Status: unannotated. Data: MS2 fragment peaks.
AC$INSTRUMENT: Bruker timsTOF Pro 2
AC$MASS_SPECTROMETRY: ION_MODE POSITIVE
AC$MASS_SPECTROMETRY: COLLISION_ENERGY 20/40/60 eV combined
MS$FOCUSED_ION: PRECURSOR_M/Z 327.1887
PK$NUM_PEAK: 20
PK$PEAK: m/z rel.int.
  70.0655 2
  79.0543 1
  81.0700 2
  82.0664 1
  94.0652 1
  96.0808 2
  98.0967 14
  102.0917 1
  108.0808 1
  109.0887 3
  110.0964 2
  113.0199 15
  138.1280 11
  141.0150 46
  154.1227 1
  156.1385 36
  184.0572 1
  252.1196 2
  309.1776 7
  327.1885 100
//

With [M+H]+ as the ion type, we get M = 327.1887 - 1.0073 = 326.1814.
30 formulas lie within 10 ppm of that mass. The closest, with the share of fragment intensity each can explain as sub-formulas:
C12H22N8O3 -0.2 ppm, 52%
C12H30N4O2S2 +1.2 ppm, 82%
C17H24F2N2O2 +2.6 ppm, 99%
C12H25ClF2N6 +5.2 ppm, 55%
C10H21F3N8O +7.3 ppm, 53%
Taking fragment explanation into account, C17H24F2N2O2 ranks highest (+2.6 ppm; RDBE 6).
Sub-formulas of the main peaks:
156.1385 C9H18NO+, loss of C8H7F2NO
141.0150 C7H3F2O+, loss of C10H22N2O
138.1280 C9H16N+, loss of C8H9F2NO2
113.0199 C6H3F2+, loss of C11H22N2O2
98.0967 C6H12N+, loss of C11H13F2NO2
Pieces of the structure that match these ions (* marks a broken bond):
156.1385 *CC1CCN(CC(C)O)CC1
141.0150 *C(=O)c1cc(F)cc(F)c1
138.1280 *CC1CCN(CC(*)C)CC1
113.0199 *c1cc(F)cc(F)c1
Here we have 3,5-difluoro-N-{[1-(2-hydroxypropyl)piperidin-4-yl]methyl}-N-methylbenzamide, C17H24F2N2O2, whose SMILES is C1CC(CN(C)C(=O)c2cc(F)cc(F)c2)CCN1CC(C)O.
A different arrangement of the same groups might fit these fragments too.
